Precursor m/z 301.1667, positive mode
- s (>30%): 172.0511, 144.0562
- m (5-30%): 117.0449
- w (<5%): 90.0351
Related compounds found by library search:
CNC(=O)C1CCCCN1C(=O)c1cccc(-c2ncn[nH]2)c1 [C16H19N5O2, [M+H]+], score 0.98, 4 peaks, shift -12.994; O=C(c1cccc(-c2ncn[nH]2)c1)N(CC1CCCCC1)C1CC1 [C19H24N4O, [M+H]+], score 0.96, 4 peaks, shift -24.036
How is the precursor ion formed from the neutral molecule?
[M+H]+
Exact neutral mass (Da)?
300.1586
Proposed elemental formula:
C16H20N4O2
What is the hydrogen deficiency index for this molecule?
9
Q: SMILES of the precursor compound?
CC(C)(O)CN(C(=O)c1ccc(-c2ncn[nH]2)cc1)C1CC1
MS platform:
Bruker timsTOF Pro 2
Energy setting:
40 eV
Collision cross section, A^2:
172.4
